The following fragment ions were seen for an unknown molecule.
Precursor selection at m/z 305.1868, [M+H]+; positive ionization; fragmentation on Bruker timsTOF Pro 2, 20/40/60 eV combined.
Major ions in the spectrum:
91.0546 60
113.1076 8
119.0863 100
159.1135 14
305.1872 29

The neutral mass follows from [M+H]+ as 305.1868 - 1.0073 = 304.1795 Da.
Within 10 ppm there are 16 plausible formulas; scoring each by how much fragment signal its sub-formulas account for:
C10H24N8OS +0.5 ppm, 92%
C17H24N2O3 +2.7 ppm, 100%
C15H21FN6 -5.4 ppm, 92%
C11H25N6O2P +6.1 ppm, 100%
C10H21FN8O2 +7.8 ppm, 100%
Coverage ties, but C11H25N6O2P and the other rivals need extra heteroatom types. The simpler C17H24N2O3 is right (+2.7 ppm; RDBE 7).
Can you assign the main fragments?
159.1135 C7H15N2O2+, loss of C10H10O
119.0863 C9H11+, loss of C8H14N2O3
113.1076 C6H13N2+, loss of C11H12O3
Fragment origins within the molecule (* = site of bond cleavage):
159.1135 *N1CCN(C(C)C(=O)O)CC1
119.0863 *C(C)(C)c1ccccc1
113.1076 *C(C)N1CCN(*)CC1
Final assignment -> 2-[4-(2-methyl-2-phenylpropanoyl)piperazin-1-yl]propanoic acid, C17H24N2O3, CC(C(=O)O)N1CCN(C(=O)C(C)(C)c2ccccc2)CC1
